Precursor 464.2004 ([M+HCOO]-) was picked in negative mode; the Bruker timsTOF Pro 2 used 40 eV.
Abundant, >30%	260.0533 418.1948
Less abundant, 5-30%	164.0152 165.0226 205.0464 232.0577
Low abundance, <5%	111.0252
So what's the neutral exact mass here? 419.2020
Formula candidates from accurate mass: C16H35ClFN3O4S (+0.3 ppm), C22H27F2N3O3 (+0.4 ppm), C14H35Cl2N7OS (+5.0 ppm), C15H30N7O5P (-5.7 ppm), C16H30ClN7O4 (-6.2 ppm); 110 CHNOPSFCl formulas within 10 ppm
What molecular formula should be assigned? C22H27F2N3O3
What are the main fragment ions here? 418.1948 C22H26F2N3O3-, 260.0533 C14H8F2NO2-, 232.0577 C13H8F2NO-
Output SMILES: CC1(C)CN(C(=O)NCc2ccc(Oc3ccccc3F)c(F)c2)CCN1CCO
